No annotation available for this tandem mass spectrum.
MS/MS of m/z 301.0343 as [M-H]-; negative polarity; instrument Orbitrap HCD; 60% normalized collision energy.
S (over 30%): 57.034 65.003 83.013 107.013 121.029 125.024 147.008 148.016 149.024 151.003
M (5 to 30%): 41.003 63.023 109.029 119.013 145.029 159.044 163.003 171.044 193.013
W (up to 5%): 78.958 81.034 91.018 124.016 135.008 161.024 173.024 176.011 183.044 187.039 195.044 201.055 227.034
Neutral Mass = 302.0427
Precursor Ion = C15H9O7-
Formula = C15H10O7
Smiles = c1c(O)cc(O)c2c(=O)c(O)c(-c3c(O)cccc3O)oc12
Name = Viscidulin I
